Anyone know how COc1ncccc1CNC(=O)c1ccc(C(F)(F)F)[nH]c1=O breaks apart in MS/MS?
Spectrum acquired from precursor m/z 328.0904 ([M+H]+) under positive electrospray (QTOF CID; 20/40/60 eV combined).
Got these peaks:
65.039	2
78.034	2
92.050	72
94.066	13	C6H8N+
108.045	3
110.061	3	C6H8NO+
122.061	100
190.012	5	C7H3F3NO2+
328.091	3	C14H13F3N3O3+
